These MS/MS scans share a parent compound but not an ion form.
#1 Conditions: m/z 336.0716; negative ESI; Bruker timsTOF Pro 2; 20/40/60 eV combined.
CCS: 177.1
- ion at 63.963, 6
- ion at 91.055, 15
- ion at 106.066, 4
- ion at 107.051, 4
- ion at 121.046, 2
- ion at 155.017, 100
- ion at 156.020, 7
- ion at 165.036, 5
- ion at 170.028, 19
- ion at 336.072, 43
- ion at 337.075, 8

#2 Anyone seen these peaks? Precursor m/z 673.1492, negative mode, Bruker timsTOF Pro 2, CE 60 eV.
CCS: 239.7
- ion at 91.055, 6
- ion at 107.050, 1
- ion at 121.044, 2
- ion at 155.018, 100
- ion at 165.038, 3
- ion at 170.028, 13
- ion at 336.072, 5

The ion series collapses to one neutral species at 337.0789 from 336.0716 as [M-H]-; 337.0782 from 673.1492 as [2M-H]-.
State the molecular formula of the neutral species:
C16H16FNO4S
Assign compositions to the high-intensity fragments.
from the [2M-H]- precursor, 170.028 C7H8NO2S-; 155.018 C7H7O2S-; 91.055 C7H7-
Enter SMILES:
Cc1ccc(S(=O)(=O)NC(Cc2ccc(F)cc2)C(=O)O)cc1
